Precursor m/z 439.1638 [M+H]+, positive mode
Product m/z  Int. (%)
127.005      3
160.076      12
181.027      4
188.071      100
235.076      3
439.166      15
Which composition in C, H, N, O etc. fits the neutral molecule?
C22H23ClN6O2
Assign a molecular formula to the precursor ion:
C22H24ClN6O2+
Give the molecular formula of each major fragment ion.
188.071 C11H10NO2+; 181.027 C7H6ClN4+; 160.076 C10H10NO+
Q: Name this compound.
N-(1-{6-CHLORO-[1,2,4]TRIAZOLO[4,3-A]PYRIDIN-3-YL}PIPERIDIN-4-YL)-4-(2-OXOPYRROLIDIN-1-YL)BENZAMIDE
Structural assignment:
O=C(NC1CCN(c2nnc3ccc(Cl)cn23)CC1)c1ccc(N2CCCC2=O)cc1
Instrument:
Orbitrap ID-X
Energy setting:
stepped or merged NCE 20/30/60
